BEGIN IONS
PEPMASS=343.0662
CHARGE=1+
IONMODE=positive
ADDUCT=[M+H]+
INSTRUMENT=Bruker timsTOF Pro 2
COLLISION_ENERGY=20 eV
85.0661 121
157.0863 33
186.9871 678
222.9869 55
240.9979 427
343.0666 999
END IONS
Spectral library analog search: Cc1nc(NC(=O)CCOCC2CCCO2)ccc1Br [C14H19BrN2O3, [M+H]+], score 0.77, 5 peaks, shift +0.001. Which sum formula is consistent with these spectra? C14H19BrN2O3. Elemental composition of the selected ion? C14H20BrN2O3+. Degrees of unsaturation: 6. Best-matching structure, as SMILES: Cc1cc(NC(=O)CCOCC2CCCO2)ncc1Br. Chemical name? N-(5-bromo-4-methylpyridin-2-yl)-3-[(oxolan-2-yl)methoxy]propanamide.
